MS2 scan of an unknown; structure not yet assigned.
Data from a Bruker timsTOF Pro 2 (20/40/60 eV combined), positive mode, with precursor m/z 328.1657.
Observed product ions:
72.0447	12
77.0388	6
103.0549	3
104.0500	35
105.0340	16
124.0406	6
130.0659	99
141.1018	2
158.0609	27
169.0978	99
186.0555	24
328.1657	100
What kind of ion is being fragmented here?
[M+H]+
Monoisotopic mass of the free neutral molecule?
327.1583
Parent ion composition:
C18H22N3O3+
The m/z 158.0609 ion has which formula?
C10H8NO+
Seeing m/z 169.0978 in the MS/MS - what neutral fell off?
C10H9NO
Formula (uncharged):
C18H21N3O3
Molecular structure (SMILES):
Cc1nc(-c2ccccc2)oc1C(=O)N1CCC(C(=O)N(C)C)C1
